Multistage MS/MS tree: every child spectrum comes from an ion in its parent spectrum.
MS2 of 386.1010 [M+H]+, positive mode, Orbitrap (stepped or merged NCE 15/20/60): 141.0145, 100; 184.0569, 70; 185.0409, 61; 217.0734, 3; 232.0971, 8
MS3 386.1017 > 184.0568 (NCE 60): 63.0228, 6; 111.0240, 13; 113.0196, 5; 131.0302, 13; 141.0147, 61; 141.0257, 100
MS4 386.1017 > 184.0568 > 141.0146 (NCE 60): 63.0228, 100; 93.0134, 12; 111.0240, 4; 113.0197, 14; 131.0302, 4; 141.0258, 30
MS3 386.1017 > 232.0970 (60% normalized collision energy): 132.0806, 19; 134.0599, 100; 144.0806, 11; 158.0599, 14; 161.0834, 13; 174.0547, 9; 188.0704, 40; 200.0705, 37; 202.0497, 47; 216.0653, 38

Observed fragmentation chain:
C18H16F4NO4+ -(C9H8F2O3)-> C9H8F2NO+ -(C2H5N)-> C7H3F2O+
From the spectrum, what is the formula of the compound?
C18H15F4NO4
Can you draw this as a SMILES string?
O=C(NCCOCCOC(=O)c1ccc(F)c(F)c1)c1ccc(F)c(F)c1
